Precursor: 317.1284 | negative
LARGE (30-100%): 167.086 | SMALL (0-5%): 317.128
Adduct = [M-H]-
Neutral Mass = 318.1368
Formula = C20H18N2O2
Fragments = 167.086 C13H11-
Smiles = COc1ccc(NC(=O)C(c2ccccc2)c2ccccc2)cn1
Instrument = Orbitrap ID-X
Collision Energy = 20% (normalized)
